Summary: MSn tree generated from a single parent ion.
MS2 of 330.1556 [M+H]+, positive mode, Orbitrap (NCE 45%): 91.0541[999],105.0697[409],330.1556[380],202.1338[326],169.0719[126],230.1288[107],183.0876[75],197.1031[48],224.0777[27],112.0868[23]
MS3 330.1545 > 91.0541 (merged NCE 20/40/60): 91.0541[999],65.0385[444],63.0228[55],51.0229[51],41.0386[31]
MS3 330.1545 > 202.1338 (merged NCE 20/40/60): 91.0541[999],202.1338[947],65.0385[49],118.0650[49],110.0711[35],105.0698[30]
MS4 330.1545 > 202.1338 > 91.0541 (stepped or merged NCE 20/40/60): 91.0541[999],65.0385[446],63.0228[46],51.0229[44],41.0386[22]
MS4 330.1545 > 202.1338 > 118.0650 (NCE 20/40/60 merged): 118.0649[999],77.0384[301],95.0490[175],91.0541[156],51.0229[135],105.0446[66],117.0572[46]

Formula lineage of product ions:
C16H20N5O3+ -(C9H13N5O3)-> C7H7+
1. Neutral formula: C16H19N5O3
2. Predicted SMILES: COc1nc(OC)nc(N2CCN(Cc3ccccc3)C(=O)C2)n1
